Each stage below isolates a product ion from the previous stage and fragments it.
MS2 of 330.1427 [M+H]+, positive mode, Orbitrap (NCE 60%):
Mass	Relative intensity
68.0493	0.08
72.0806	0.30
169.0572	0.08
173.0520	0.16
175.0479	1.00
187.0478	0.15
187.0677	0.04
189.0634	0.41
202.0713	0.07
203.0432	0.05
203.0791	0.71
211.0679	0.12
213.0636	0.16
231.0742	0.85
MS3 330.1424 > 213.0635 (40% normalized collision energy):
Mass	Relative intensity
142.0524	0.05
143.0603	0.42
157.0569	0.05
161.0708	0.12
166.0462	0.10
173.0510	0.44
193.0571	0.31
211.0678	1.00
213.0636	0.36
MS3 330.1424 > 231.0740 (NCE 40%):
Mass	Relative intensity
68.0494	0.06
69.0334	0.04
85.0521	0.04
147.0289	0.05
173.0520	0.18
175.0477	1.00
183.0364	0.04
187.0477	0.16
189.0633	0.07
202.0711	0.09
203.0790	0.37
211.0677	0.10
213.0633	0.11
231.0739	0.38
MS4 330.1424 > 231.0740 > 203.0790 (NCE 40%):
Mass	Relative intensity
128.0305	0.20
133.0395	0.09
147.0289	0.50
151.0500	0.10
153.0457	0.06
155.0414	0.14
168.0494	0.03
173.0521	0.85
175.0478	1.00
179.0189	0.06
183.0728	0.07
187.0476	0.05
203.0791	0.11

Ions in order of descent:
C15H19F3N3O2+ -(C5H11NO2)-> C10H8F3N2+
C15H19F3N3O2+ -(C5H9NO)-> C10H10F3N2O+ -(CO)-> C9H10F3N2+
Q: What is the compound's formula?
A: C15H18F3N3O2
Q: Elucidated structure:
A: O=C(C1CN(c2cccc(C(F)(F)F)n2)CCO1)N1CCCC1
